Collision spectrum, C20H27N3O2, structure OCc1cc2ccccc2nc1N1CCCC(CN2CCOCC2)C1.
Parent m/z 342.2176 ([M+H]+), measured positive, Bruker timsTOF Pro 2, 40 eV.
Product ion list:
ms2 = [(70.065, 4), (100.076, 100), (142.066, 8), (158.084, 2), (159.092, 3), (160.076, 4), (169.076, 2), (171.092, 7), (173.107, 4), (185.107, 3), (187.087, 19), (195.092, 11), (196.099, 6), (199.087, 3), (201.103, 42), (225.139, 8), (237.139, 19), (239.153, 4), (255.150, 80)]
